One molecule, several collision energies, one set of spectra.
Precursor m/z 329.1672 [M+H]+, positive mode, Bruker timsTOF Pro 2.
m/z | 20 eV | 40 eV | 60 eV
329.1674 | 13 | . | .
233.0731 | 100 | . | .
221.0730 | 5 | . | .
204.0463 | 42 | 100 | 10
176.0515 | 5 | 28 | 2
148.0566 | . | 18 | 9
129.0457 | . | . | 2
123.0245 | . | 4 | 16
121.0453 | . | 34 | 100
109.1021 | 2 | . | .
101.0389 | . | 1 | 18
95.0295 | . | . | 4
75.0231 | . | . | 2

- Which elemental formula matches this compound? C19H21FN2O2
- So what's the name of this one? 1-(2-cyclopropyl-3,3-dimethylazetidin-1-yl)-2-[2-(4-fluorophenyl)-1,3-oxazol-4-yl]ethan-1-one
- In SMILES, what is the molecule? CC1(C)CN(C(=O)Cc2coc(-c3ccc(F)cc3)n2)C1C1CC1
